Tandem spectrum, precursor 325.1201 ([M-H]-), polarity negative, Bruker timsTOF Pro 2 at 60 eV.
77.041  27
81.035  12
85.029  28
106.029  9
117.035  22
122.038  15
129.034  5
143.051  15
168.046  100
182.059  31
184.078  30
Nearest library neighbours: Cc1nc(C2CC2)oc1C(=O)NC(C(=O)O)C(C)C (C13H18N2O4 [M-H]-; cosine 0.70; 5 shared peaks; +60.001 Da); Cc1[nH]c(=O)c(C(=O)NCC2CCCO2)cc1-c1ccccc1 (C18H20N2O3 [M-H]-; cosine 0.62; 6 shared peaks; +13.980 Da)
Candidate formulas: C18H18N2O4 (+2.2 ppm), C11H15FN8O3 (+6.9 ppm), C18H21ClF2O (+7.6 ppm), C11H23FN4O2S2 (+8.4 ppm), C15H19F5O2 (-9.6 ppm); 55 CHNOPSFCl formulas within 10 ppm
Formula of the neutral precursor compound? C18H18N2O4
SMILES: O=C(O)C1CCCN1C(=O)c1nc(-c2ccccc2)oc1C1CC1
